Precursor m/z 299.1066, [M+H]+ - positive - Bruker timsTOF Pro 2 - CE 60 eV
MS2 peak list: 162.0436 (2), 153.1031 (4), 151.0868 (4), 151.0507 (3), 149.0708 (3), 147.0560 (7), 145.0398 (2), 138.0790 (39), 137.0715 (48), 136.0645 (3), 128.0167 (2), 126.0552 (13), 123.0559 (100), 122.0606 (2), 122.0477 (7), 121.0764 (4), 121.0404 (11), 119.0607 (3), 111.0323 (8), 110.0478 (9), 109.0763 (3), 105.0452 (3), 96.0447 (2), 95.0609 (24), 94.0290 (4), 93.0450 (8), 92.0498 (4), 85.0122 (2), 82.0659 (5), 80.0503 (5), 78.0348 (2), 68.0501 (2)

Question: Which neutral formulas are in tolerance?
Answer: C10H19FN2O5S (-1.8 ppm), C13H18N2O4S (+2.0 ppm), C14H11FN6O (+5.0 ppm); 43 CHNOPSFCl formulas within 10 ppm
Question: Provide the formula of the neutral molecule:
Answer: C13H18N2O4S
Question: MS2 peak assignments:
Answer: 138.0790 C7H10N2O+, 137.0715 C7H9N2O+, 123.0559 C6H7N2O+
Question: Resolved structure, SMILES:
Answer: CCN(C(=O)C1CCS(=O)(=O)C1)c1ccc(OC)nc1
